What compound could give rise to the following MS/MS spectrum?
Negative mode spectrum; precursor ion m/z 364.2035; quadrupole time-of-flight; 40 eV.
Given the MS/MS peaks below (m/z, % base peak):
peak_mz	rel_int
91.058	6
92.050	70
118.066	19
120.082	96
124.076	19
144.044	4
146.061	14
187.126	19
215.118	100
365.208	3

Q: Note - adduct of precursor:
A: [M-H]-
Q: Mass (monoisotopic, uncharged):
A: 365.2103
Q: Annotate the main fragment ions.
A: 215.118 C13H15N2O-, 124.076 C7H10NO-, 120.082 C8H10N-, 118.066 C8H8N-, 92.050 C6H6N-
Q: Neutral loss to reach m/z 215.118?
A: C9H11NO
Q: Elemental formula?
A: C22H27N3O2
Q: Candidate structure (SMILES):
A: CCN(C(=O)CN1CCCC(C(=O)Nc2ccccc2)C1)c1ccccc1
